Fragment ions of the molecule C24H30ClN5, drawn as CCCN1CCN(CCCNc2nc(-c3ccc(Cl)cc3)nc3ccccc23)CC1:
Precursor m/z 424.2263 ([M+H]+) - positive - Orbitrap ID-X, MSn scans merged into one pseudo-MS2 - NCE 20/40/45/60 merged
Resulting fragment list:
Peak	Mass	height	Annotation
1	296.095	100	C17H15ClN3+
2	239.037	75	C14H8ClN2+
3	424.226	62	C24H31ClN5+
4	169.170	40	C10H21N2+
5	268.064	39	C15H11ClN3+
6	241.053	27	C14H10ClN2+
7	141.139	17	C8H17N2+
8	98.096	13	C6H12N+
